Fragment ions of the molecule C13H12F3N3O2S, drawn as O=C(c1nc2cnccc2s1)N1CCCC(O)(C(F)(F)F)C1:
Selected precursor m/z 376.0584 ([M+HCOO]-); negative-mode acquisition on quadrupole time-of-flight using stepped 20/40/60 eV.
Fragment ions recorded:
LARGE | 135.002 260.050 330.053
MEDIUM | 232.055
SMALL | 117.047
CCS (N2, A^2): 177.3
